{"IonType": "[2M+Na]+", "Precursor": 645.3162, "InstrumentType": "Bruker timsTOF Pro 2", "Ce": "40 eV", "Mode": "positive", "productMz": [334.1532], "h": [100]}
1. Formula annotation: C18H21N3O2
2. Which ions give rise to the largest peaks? 334.1532 C18H21N3NaO2+
